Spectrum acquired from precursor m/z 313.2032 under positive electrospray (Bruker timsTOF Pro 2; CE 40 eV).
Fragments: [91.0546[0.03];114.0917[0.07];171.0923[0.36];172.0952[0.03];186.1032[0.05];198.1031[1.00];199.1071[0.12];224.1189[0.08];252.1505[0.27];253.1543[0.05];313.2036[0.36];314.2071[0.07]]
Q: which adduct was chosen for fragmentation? [M+H]+
What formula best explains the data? C18H24N4O
Proposed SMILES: OCCNC1CCN(c2ccnc(Cc3ccccc3)n2)CC1
Identify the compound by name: 2-{[1-(2-benzylpyrimidin-4-yl)piperidin-4-yl]amino}ethan-1-ol
